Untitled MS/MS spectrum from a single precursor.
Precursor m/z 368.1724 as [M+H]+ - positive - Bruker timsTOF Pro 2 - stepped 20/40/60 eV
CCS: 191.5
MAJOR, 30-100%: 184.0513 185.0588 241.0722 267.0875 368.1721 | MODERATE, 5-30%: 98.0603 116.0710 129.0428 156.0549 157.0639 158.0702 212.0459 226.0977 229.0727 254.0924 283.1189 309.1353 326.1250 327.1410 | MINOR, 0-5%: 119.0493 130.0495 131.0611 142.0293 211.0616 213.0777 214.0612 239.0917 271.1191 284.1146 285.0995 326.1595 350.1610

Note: [M+H]+ assumed; M = 368.1724 - 1.0073 = 367.1651 Da.
57 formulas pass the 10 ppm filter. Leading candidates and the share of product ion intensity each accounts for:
C10H23FN9O3P +1.6 ppm, 91%
C19H21N5O3 +1.9 ppm, 95%
C11H25N7O5S +3.6 ppm, 81%
Best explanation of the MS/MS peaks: C19H21N5O3 (+1.9 ppm, RDBE 12).
Explaining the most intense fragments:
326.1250 C16H16N5O3+, loss of propene (C3H6)
267.0875 C14H11N4O2+, loss of C5H11NO
254.0924 C14H12N3O2+, loss of C5H10N2O
241.0722 C12H9N4O2+, loss of C7H13NO
184.0513 C10H6N3O+, loss of C9H16N2O2
Bond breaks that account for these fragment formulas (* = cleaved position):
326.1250 *n1ncc2c(C(=O)N3CC(NC(C)=O)C3)cc(-c3ccco3)nc21
254.0924 *C(=O)c1cc(-c2ccco2)nc2c1cnn2C(C)C
184.0513 *c1cc(-c2ccco2)nc2c1cnn2*
Spectrum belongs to N-{1-[6-(furan-2-yl)-1-(propan-2-yl)-1H-pyrazolo[3,4-b]pyridine-4-carbonyl]azetidin-3-yl}acetamide (C19H21N5O3); structure given as CC(=O)NC1CN(C(=O)c2cc(-c3ccco3)nc3c2cnn3C(C)C)C1.
